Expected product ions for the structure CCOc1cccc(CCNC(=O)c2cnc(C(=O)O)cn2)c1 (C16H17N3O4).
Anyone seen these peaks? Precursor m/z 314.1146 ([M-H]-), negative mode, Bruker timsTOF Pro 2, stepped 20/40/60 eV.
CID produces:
79.0301:9 107.0501:5 122.0362:5 150.0682:3 162.0567:18 230.0936:5 242.0939:100 270.1249:64 314.1148:8
Ion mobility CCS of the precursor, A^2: 177.3
